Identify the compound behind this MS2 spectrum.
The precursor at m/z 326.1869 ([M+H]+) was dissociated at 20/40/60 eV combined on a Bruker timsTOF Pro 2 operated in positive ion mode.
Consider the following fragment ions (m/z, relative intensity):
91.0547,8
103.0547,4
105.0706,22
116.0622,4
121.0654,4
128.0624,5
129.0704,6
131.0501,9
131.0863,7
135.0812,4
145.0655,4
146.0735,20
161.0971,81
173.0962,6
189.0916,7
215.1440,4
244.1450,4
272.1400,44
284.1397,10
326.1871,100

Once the [M+H]+ adduct is accounted for, M = 326.1869 - 1.0073 = 325.1796 Da.
10 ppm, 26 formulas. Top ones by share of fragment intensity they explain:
C19H23N3O2 +1.8 ppm, 100%
C9H21F2N9O2 +3.1 ppm, 80%
C17H28NO3P -3.3 ppm, 100%
C14H24ClN7 +4.5 ppm, 100%
C12H20FN9O +6.6 ppm, 100%
The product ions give C19H23N3O2 and C14H24ClN7 the same support; formula: C19H23N3O2 (+1.8 ppm, RDBE 10).
Fragment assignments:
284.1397 C16H18N3O2+, loss of C3H6
272.1400 C15H18N3O2+, loss of C4H6
161.0971 C11H13O+, loss of C8H11N3O
146.0735 C8H8N3+, loss of C11H16O2
105.0706 C8H9+, loss of C11H15N3O2
Which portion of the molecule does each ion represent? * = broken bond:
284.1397 *Cn1cc(NC(=O)C2(c3ccc(C)c(OC)c3)CC2)cn1
272.1400 *n1cc(NC(=O)C2(c3ccc(C)c(OC)c3)CC2)cn1
161.0971 *C1(c2ccc(C)c(OC)c2)CC1
What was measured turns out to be COc1cc(C2(C(=O)Nc3cnn(CC4CC4)c3)CC2)ccc1C, i.e. C19H23N3O2.
